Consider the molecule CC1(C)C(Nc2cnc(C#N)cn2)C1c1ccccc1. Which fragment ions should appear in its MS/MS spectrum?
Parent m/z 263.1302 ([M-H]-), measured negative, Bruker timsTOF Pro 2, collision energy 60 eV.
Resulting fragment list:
77.0136 8 C4HN2-
90.0094 38 C4N3-
92.0252 24 C4H2N3-
117.0209 100 C5HN4-
119.0366 17 C5H3N4-
130.0423 6 C7H4N3-
194.0724 14 C12H8N3-
232.0749 7 C14H8N4-
